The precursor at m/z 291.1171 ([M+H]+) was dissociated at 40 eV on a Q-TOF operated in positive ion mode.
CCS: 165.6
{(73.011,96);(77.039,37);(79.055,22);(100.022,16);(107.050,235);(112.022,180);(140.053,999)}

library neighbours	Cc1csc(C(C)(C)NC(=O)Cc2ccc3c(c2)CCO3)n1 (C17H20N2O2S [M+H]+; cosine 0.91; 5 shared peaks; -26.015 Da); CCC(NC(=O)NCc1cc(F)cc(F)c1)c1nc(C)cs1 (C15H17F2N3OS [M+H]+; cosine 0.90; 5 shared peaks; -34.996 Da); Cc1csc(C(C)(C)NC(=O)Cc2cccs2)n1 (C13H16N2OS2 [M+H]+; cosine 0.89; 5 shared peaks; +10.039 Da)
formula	C15H18N2O2S
diagnostic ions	77.039 = phenyl
smiles	CCC(NC(=O)Cc1ccccc1O)c1ncc(C)s1
